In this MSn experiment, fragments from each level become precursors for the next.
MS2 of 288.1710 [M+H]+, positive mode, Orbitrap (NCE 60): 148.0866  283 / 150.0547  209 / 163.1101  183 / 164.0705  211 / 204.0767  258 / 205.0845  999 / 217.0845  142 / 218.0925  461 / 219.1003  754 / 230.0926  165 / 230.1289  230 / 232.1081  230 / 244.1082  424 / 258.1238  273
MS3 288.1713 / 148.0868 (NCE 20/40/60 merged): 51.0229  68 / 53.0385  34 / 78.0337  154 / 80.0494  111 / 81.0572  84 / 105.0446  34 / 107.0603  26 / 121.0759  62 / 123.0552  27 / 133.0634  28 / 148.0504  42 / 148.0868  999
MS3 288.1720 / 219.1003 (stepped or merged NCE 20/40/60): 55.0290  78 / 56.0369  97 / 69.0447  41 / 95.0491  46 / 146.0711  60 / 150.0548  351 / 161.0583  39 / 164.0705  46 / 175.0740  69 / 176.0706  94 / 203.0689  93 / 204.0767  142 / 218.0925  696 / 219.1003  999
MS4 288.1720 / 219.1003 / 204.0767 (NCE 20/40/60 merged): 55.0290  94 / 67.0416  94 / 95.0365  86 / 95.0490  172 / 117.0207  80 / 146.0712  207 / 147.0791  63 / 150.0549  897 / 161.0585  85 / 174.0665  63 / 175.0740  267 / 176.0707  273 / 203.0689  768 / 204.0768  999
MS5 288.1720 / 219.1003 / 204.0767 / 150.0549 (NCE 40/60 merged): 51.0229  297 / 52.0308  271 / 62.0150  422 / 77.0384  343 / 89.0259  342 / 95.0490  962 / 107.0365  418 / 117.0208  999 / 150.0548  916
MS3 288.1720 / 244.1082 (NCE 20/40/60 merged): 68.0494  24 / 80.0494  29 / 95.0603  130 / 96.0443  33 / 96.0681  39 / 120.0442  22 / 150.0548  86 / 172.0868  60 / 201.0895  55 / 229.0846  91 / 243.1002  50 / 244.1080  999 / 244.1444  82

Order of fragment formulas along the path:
C16H22N3O2+, minus C8H12O2 gives C8H10N3+
C16H22N3O2+, minus C5H9 gives C11H13N3O2+, minus CH3 gives C10H10N3O2+, minus C2H2N2 gives C8H8NO2+
C16H22N3O2+, minus C3H8 gives C13H14N3O2+
Which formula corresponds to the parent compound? C16H21N3O2
What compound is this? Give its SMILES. COc1ccc(-c2nnc3n2CCCCCC3)c(OC)c1
